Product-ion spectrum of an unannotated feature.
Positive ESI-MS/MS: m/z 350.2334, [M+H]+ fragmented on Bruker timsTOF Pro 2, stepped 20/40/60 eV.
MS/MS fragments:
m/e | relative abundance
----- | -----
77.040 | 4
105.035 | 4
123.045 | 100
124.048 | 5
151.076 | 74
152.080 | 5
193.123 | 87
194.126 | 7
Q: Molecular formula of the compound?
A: C20H31NO4
Q: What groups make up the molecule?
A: tertiary amine; benzene ring; morpholine
Q: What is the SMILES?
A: CCCOc1ccc(CN2CCOC3(CCOCC3)C2)cc1OCC
Q: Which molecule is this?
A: 4-[(3-ethoxy-4-propoxyphenyl)methyl]-1,9-dioxa-4-azaspiro[5.5]undecane
